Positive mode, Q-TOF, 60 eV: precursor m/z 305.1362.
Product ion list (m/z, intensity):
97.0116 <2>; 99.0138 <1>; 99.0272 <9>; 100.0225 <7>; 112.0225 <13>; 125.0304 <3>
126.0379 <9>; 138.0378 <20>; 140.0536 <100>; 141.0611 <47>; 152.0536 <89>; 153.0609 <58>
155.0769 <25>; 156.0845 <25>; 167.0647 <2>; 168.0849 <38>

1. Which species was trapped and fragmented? [M+H]+
2. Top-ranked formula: C13H24N2O2S2
3. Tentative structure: CCCCS(=O)(=O)NCCc1nc(C(C)(C)C)cs1
4. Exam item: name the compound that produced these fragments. N-[2-(4-tert-butyl-1,3-thiazol-2-yl)ethyl]butane-1-sulfonamide
